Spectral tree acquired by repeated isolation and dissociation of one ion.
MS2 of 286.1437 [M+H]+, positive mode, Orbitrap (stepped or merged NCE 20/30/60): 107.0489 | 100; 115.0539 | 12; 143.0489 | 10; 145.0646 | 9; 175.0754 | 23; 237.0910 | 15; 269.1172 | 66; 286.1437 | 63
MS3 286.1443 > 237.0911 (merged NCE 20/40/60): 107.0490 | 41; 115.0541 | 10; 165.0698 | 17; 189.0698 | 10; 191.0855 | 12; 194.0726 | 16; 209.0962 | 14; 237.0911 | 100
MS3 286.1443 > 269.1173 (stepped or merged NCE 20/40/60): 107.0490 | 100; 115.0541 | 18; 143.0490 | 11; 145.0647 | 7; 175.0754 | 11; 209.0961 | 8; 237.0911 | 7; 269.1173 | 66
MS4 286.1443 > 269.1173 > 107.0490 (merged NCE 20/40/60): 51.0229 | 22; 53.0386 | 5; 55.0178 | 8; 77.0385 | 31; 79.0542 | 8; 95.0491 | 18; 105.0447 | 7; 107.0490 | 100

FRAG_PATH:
C17H20NO3+ -(CH7NO)-> C16H13O2+
C17H20NO3+ -(H3N)-> C17H17O3+ -(C10H10O2)-> C7H7O+
{"formula": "C17H19NO3", "class": "Organoheterocyclic compounds > Isoquinolines and derivatives", "smiles": "COc1cc2c(cc1O)C(Cc1ccc(O)cc1)NCC2", "name": "Coclaurine"}
